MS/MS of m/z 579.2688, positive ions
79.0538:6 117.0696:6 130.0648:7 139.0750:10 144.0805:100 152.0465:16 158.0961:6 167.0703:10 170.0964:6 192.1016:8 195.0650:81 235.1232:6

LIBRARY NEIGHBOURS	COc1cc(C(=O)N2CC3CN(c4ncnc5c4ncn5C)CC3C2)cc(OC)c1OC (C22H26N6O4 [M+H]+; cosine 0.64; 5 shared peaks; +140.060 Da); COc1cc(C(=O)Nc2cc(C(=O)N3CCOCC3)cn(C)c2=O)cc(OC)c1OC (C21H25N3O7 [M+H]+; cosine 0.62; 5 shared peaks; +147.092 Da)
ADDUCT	[M+H]+
FORMULA	C32H38N2O8
DIAGNOSTIC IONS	130.0648 = indolylmethyl (quinolinium)
CLASS	Yohimbine alkaloids
NP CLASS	Alkaloids; Tryptophan alkaloids; Yohimbine-like alkaloids
NAME	Deserpidine
SMILES	COC(=O)C1C2CC3c4[nH]c5ccccc5c4CCN3CC2CC(OC(=O)c2cc(OC)c(OC)c(OC)c2)C1OC
MAIN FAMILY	Apocynaceae
INSTRUMENT	Orbitrap ID-X
COLLISION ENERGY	NCE 60%
